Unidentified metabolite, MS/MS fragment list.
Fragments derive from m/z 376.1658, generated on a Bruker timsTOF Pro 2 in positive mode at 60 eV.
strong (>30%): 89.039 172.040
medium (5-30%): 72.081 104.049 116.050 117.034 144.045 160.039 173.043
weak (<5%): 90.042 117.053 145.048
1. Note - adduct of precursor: [M+H]+
2. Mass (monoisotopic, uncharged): 375.1583
3. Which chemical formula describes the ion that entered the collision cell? C22H22N3O3+
4. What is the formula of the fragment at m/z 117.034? C8H5O+
5. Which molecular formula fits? C22H21N3O3
6. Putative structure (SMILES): Cc1cccc(NC(=O)c2ccc(-c3cnco3)cc2)c1C(=O)N1CCCC1
7. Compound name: N-[3-methyl-2-(pyrrolidine-1-carbonyl)phenyl]-4-(1,3-oxazol-5-yl)benzamide
